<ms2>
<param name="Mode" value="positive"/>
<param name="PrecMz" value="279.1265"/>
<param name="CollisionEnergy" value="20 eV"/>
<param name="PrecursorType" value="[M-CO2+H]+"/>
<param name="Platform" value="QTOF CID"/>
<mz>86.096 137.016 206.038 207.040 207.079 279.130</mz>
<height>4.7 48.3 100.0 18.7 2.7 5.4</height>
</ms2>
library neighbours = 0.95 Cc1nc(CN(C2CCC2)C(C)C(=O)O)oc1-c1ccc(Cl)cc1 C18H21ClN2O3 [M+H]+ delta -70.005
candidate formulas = C17H14F4N2 (-0.8 ppm), C16H19ClN2O3 (+2.0 ppm), C16H22Cl2F2 (+7.4 ppm), C15H16F2N4S (+8.3 ppm), C14H18ClF3N2O (+9.6 ppm); 60 CHNOPSFCl formulas within 10 ppm
formula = C16H19ClN2O3
smiles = Cc1nc(CN(CC(=O)O)C(C)C)oc1-c1ccc(Cl)cc1
name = 2-({[5-(4-chlorophenyl)-4-methyl-1,3-oxazol-2-yl]methyl}(propan-2-yl)amino)acetic acid
